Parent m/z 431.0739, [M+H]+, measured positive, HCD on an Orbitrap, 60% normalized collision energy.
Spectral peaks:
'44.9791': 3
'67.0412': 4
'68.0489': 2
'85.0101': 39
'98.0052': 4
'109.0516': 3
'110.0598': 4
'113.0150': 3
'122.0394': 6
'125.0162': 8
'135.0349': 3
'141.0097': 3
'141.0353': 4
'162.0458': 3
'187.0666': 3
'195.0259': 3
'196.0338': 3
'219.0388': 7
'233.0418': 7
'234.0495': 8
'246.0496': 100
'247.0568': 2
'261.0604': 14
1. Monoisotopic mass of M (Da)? 430.0667
2. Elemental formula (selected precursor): C20H17ClFN4O2S+
3. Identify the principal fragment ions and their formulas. 261.0604 C12H10FN4S+, 246.0496 C12H9FN3S+, 234.0495 C11H9FN3S+
4. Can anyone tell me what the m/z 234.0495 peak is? C11H9FN3S+
5. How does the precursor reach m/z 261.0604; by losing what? C8H7ClO2
6. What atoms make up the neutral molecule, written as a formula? C20H16ClFN4O2S
7. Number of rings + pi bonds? 14
8. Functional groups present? amide, benzene ring, thiazole, aryl fluoride, aryl chloride
9. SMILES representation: O=C(COc1ccc(Cl)cc1)NCCc1csc2nc(-c3ccc(F)cc3)nn12
